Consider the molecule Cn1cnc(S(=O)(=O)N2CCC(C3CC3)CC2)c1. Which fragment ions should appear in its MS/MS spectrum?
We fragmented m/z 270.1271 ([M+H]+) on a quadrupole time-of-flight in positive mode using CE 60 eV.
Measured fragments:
{80.0498 / 31 C5H6N+; 81.0451 / 1000 C4H5N2+; 82.0531 / 570 C4H6N2+; 83.0607 / 324 C4H7N2+; 96.0819 / 31 C6H10N+}
Ion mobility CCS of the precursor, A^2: 164.4
